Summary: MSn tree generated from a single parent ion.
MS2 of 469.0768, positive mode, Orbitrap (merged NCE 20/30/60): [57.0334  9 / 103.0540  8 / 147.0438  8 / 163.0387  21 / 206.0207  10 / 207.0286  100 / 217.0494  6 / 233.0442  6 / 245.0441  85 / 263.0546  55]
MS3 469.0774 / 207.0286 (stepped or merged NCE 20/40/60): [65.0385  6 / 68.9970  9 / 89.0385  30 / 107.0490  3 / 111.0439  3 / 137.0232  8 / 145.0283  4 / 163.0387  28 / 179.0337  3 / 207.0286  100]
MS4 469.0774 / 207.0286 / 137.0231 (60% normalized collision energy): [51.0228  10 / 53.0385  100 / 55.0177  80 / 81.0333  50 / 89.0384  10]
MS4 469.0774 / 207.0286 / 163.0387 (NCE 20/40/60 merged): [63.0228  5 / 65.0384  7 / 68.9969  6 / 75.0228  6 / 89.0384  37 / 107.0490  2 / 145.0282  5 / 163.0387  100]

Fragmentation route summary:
C23H17O11+, minus C13H10O6 gives C10H7O5+, minus CO2 gives C9H7O3+
1. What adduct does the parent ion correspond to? [M+H]+
2. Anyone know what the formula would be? C23H16O11
3. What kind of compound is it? 1-benzopyrans
4. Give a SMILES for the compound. c12c(OCC(O)COc3cccc4oc(C(=O)O)cc(=O)c34)cccc1oc(C(=O)O)cc2=O
5. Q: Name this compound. cromolyn
